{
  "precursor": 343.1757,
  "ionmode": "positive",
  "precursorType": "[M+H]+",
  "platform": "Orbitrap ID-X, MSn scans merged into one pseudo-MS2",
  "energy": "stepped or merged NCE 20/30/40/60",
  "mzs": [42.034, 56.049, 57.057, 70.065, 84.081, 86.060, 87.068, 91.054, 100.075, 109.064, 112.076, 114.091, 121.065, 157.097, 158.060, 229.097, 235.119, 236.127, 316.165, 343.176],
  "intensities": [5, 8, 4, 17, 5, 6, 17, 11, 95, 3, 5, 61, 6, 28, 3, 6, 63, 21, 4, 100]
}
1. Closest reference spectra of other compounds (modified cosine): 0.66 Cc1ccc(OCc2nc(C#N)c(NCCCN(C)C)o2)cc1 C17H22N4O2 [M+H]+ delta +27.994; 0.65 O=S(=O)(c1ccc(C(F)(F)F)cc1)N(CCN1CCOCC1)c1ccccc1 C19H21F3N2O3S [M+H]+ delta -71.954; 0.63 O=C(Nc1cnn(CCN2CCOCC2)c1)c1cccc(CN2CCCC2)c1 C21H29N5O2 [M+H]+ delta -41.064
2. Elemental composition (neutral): C18H22N4O3
3. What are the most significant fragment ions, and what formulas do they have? 235.119 C11H15N4O2+, 114.091 C6H12NO+, 100.075 C5H10NO+, 91.054 C7H7+, 70.065 C4H8N+
4. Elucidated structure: Cc1ccccc1OCc1nc(C#N)c(NCCN2CCOCC2)o1
